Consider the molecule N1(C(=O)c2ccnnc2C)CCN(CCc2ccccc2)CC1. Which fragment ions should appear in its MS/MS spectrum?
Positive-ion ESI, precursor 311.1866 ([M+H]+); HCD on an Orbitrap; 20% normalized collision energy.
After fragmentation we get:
m/z & intensity (%) & assignment \\
105.0698 & 35 & C8H9+ \\
190.0974 & 4 & C10H12N3O+ \\
207.1240 & 3 & C10H15N4O+ \\
219.1241 & 4 & C11H15N4O+ \\
268.1443 & 8 & C16H18N3O+ \\
311.1865 & 100 & C18H23N4O+ \\
